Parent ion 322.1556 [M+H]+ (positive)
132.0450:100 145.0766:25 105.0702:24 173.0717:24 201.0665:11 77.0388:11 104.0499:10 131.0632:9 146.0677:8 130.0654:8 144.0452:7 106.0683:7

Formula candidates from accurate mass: C19H19N3O2 (+1.9 ppm), C9H17F2N9O2 (+3.1 ppm), C12H16FN9O (+6.7 ppm), C10H22F3N3O5 (-8.8 ppm); 33 CHNOPSFCl formulas within 10 ppm
So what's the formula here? C19H19N3O2
What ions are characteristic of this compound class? 77.0388 = phenyl
Can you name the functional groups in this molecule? amide; aniline nitrogen; benzene ring
SMILES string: c1(C)ccc(CNC(=O)c2ccccc2NCc2ccon2)cc1
MS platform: Bruker timsTOF Pro 2
CE: 40 eV
CCS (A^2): 181.5
